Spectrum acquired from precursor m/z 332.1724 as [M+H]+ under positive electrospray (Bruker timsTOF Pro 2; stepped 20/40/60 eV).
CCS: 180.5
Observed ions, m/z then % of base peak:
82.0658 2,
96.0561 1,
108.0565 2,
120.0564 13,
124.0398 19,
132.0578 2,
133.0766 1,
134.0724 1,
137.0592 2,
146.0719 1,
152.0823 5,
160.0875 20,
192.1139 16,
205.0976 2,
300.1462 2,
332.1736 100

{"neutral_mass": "331.1644", "precursor_ion": "C16H22N5O3+", "fragments": "192.1139 C10H14N3O+, 160.0875 C9H10N3+, 124.0398 C6H6NO2+", "formula": "C16H21N5O3", "rdbe": "9", "groups": "amide, methoxy, aniline nitrogen, pyrrolidine, pyrimidine", "smiles": "CCc1ocnc1C(=O)NCC1CC(OC)CN1c1ccncn1"}
